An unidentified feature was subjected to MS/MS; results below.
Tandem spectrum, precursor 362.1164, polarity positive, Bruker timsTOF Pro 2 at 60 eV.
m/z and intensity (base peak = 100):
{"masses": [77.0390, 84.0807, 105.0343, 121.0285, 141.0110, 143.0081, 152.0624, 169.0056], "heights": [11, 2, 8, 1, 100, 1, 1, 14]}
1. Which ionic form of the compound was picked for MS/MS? [M+H]+
2. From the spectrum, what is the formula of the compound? C19H20ClNO4
3. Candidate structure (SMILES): CCN(Cc1ccc(C(=O)O)c(Cl)c1)CC1COc2ccccc2O1
